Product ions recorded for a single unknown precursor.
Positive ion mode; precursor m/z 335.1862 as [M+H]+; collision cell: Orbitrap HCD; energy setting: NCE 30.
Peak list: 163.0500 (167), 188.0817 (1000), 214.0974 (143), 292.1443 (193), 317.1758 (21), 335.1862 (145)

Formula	C20H22N4O
Groups	amide; aniline nitrogen; benzene ring; pyridine; piperazine; imidazole
Smiles	Cc1ccc(C)c(N2CCN(C(=O)c3cn4ccccc4n3)CC2)c1
Name	1-(2,5-DIMETHYLPHENYL)-4-{IMIDAZO[1,2-A]PYRIDINE-2-CARBONYL}PIPERAZINE
